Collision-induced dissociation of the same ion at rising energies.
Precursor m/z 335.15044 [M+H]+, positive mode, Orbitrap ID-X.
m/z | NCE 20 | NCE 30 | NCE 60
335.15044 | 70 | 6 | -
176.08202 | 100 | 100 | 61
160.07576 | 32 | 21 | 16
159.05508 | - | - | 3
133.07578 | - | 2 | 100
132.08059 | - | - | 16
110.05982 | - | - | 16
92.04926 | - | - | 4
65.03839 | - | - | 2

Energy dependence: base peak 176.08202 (C9H10N3O+) at low CE -> 133.07578 (C8H9N2+) at high CE.
FRAGMENTS	176.08202 C9H10N3O+, 160.07576 C10H10NO+, 133.07578 C8H9N2+, 132.08059 C9H10N+
FORMULA	C19H18N4O2
NAME	6-methyl-N-[1-(2-oxo-2,3-dihydro-1H-indol-5-yl)ethyl]imidazo[1,2-a]pyridine-3-carboxamide
SMILES	Cc1ccc2ncc(C(=O)NC(C)c3ccc4c(c3)CC(=O)N4)n2c1
